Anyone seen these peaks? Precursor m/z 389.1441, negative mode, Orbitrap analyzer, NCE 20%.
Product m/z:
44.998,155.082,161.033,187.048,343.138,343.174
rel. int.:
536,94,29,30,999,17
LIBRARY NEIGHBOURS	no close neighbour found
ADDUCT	[M+HCOO]-
CANDIDATE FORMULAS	C15H19F3N4O2 (-0.3 ppm), C10H25FN6O2S2 (-1.6 ppm), C18H21FN4S (-3.5 ppm), C8H16F4N10O (+4.2 ppm); 34 CHNOPSFCl formulas within 5 ppm
FORMULA	C15H19F3N4O2
SMILES	CC(C)CNC(=O)N1CCN(c2ccnc(C(F)(F)F)c2)C(=O)C1
